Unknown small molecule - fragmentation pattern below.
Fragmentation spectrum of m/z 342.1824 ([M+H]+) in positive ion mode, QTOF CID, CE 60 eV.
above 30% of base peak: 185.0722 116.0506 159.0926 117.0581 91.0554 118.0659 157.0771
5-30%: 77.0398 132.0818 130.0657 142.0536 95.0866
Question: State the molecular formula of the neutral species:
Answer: C19H23N3O3
Question: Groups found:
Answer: carboxylic acid; amide; benzene ring; pyrazole
Question: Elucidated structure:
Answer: C1CCCCC(C(=O)O)C1NC(=O)c1cc(-c2ccccc2)nn1C
Question: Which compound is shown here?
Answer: rac-(1R,2S)-2-(1-methyl-3-phenyl-1H-pyrazole-5-amido)cycloheptane-1-carboxylic acid
